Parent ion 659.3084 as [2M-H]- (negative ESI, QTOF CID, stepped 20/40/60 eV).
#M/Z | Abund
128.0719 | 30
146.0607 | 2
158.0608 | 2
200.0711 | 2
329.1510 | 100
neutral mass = 330.1580
formula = C18H22N2O4
smiles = N1C(=O)C(CCC(=O)N2CCCCC2C(=O)O)Cc2ccccc21
name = 1-[3-(2-oxo-1,2,3,4-tetrahydroquinolin-3-yl)propanoyl]piperidine-2-carboxylic acid
